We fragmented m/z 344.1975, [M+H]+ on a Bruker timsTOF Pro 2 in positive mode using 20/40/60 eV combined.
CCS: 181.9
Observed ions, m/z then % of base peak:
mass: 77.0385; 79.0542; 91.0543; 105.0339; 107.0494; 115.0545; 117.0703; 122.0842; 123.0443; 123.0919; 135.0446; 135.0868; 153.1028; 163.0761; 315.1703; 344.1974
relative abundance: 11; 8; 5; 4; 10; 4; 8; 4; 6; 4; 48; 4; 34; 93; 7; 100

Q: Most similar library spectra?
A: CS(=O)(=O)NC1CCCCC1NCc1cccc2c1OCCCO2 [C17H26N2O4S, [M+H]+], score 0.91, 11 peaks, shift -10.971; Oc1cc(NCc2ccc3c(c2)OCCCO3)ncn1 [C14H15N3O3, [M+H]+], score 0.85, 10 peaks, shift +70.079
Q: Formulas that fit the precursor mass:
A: C19H25N3O3 (+1.8 ppm), C14H26ClN7O (+4.3 ppm), C14H23F2N7O (-8.7 ppm); 40 CHNOPSFCl formulas within 10 ppm
Q: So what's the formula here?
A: C19H25N3O3
Q: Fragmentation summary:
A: 315.1703 C18H23N2O3+, 163.0761 C10H11O2+, 153.1028 C8H13N2O+, 135.0446 C8H7O2+, 117.0703 C9H9+, 107.0494 C7H7O+, 79.0542 C6H7+, 77.0385 C6H5+
Q: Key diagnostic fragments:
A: 91.0543 = benzyl/tropylium, 77.0385 = phenyl
Q: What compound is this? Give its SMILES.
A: c1ccc2c(c1CNCC1CCOC1c1nccn1C)OCCCO2
